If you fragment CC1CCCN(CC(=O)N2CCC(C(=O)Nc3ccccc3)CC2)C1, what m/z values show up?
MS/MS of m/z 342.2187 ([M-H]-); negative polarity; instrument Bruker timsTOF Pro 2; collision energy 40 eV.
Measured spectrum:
- 92.051 / 65 = C6H6N-
- 93.035 / 2 = C6H5O-
- 155.118 / 21 = C8H15N2O-
- 203.119 / 100 = C12H15N2O-
- 223.179 / 16 = C13H23N2O-
- 342.217 / 4 = C20H28N3O2-
Ion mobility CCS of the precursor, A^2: 195.1
